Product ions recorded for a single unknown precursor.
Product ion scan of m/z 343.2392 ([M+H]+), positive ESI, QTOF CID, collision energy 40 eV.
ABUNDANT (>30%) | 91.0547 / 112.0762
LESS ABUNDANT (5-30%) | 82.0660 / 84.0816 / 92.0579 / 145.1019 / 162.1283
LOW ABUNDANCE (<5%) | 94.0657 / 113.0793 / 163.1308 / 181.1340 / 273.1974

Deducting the [M+H]+ adduct from the precursor gives 343.2392 - 1.0073 = 342.2319 Da.
Against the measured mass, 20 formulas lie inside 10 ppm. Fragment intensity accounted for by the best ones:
C18H31FN2O3 +0.2 ppm, 91%
C21H30N2O2 +3.5 ppm, 96%
C14H27FN8O +8.0 ppm, 96%
Equal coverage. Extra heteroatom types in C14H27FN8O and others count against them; C21H30N2O2 stands (+3.5 ppm, RDBE 8).
Annotated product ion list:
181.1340 C10H17N2O+, loss of C11H14O
162.1283 C11H16N+, loss of C10H15NO2
145.1019 C11H13+, loss of C10H18N2O2
112.0762 C6H10NO+, loss of C15H21NO
91.0547 C7H7+, loss of C14H24N2O2; benzyl/tropylium
84.0816 C5H10N+, loss of C16H21NO2; tetrahydropyridinium (piperidine type)
82.0660 C5H8N+, loss of C16H23NO2
Observed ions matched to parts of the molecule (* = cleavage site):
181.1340 *N1CCC(C(=O)N(*)CC(=C)C)CC1
162.1283 *N(CC(=C)C)Cc1ccccc1
91.0547 *Cc1ccccc1
Compound: C=C(C)CN(Cc1ccccc1)C(=O)C1CCN(C(=O)C(C)C)CC1; Formula: C21H30N2O2
